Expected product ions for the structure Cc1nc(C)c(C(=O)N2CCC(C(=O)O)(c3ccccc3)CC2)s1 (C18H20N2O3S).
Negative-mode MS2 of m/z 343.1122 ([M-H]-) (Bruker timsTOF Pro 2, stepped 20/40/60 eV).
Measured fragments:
- major: 299.1218 [C17H19N2OS-]
- moderate: 70.9965; 112.0231 [C5H6NS-]; 186.0916 [C12H12NO-]; 258.0949
- minor: 94.0281; 181.0420
